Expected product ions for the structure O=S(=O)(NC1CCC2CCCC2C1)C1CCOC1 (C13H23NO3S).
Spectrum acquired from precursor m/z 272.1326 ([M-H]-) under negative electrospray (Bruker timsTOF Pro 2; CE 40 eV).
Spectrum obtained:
{202.0911[100] [C9H16NO2S-] / 272.1329[15] [C13H22NO3S-] / 64.9703[10] [HO2S-] / 63.9628[7] [O2S-] / 201.0819[6] [C9H15NO2S-] / 184.0781[3] / 183.0165[3] / 78.9749[2] [HNO2S-]}
CCS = 165.4
